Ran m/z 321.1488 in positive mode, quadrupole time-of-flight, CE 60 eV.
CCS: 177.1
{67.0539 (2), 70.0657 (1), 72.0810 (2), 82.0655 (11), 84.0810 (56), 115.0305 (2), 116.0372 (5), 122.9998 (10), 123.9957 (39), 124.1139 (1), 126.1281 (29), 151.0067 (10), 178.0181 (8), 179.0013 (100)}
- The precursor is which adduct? [M+H]+
- Exact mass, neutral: 320.1404
- Possible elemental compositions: C16H21ClN4O (+3.5 ppm), C11H18F6N4 (-6.4 ppm), C19H17FN4 (-6.9 ppm); 45 CHNOPSFCl formulas within 10 ppm
- What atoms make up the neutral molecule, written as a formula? C16H21ClN4O
- Are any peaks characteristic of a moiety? 84.0810 = tetrahydropyridinium (piperidine type)
- Molecule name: 5-chloro-N-[1-(propan-2-yl)piperidin-4-yl]-1H-indazole-3-carboxamide
- Identify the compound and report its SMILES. CC(C)N1CCC(NC(=O)c2n[nH]c3ccc(Cl)cc23)CC1
